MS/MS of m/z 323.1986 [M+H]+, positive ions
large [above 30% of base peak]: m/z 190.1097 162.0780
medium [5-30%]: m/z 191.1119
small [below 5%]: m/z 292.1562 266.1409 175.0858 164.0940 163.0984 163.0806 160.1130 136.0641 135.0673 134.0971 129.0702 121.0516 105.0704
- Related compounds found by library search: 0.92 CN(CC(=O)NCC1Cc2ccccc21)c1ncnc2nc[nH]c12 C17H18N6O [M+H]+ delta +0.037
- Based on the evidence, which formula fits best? C18H22N6
- Can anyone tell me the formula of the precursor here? C18H23N6+
- Present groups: tertiary amine, benzene ring, piperazine, imidazole, pyrimidine
- Which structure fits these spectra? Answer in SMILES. CCn1cnc2c(N3CCN(C)CC3c3ccccc3)ncnc21
- Instrument: Bruker timsTOF Pro 2
- Collision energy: 40 eV
- CCS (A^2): 176.1
